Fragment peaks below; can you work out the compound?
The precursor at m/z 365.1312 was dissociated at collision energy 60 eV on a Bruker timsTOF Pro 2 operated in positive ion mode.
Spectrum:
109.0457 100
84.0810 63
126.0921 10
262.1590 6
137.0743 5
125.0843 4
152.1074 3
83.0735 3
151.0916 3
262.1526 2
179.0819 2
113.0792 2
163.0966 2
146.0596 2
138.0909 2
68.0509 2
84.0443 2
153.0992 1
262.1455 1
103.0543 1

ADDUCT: [M+Na]+
FORMULA: C16H23FN2O3S
SMILES: CC(CC(=O)N1CCCC1CS(N)(=O)=O)Cc1cccc(F)c1
NAME: {1-[4-(3-fluorophenyl)-3-methylbutanoyl]pyrrolidin-2-yl}methanesulfonamide
